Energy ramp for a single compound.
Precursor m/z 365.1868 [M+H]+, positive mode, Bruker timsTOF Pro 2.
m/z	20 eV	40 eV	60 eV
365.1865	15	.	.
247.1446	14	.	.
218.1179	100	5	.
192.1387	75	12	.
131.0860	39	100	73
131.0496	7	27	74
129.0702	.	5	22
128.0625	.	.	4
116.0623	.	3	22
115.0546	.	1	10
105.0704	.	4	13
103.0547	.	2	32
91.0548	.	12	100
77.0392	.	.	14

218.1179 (C13H16NO2+) rules the low-energy spectrum, and 91.0548 (C7H7+) rules the high-energy one.
{"fragments": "247.1446 C14H19N2O2+; 218.1179 C13H16NO2+; 192.1387 C12H18NO+; 131.0860 C10H11+; 131.0496 C9H7O+; 129.0702 C10H9+; 116.0623 C9H8+; 115.0546 C9H7+", "formula": "C22H24N2O3", "smiles": "C1COC(CCc2ccccc2)CN1C(=O)NCc1coc2ccccc12"}
